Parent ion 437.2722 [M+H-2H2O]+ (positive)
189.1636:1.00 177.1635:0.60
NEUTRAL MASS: 472.2859
CANDIDATE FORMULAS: C25H44O6S (+0.4 ppm), C19H43ClFN6O2P (+0.6 ppm), C27H41N2O3P (+1.2 ppm), C24H34F2N8 (-3.0 ppm); 53 CHNOPSFCl formulas within 5 ppm
FORMULA: C25H44O6S
FRAGMENTS: 189.1636 C14H21+; 177.1635 C13H21+
SMILES: CCC1C(O)C2C3CCC(C(C)CCOS(=O)(=O)O)C3(C)CCC2C2(C)CCC(O)CC12
INSTRUMENT: Orbitrap ID-X
COLLISION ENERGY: NCE 20%
